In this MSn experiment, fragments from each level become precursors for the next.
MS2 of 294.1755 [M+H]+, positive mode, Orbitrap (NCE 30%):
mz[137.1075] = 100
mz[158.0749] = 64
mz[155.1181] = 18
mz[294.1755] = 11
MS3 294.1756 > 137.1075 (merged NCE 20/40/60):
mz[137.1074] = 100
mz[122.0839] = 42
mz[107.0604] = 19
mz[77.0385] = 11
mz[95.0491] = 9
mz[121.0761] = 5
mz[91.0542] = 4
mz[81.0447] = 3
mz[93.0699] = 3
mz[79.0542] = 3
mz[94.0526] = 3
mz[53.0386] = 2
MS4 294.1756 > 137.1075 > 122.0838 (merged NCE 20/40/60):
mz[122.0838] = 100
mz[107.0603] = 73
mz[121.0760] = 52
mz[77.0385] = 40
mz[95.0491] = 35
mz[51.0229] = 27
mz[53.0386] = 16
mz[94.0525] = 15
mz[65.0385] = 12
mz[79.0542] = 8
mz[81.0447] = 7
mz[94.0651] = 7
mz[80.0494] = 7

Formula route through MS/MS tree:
C14H24N5S+ -(C6H11N3S)-> C8H13N2+ -(CH3)-> C7H10N2+
{"formula": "C14H23N5S", "smiles": "CCCc1nsc(N(C)Cc2cc(C(C)(C)C)n[nH]2)n1"}
